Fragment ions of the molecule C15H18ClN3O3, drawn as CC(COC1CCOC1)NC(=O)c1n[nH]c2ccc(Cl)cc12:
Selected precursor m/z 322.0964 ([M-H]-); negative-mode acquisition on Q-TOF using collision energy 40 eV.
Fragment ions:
[115.0307, 120],[151.0070, 999],[177.0227, 28],[204.0320, 29],[234.0444, 71]
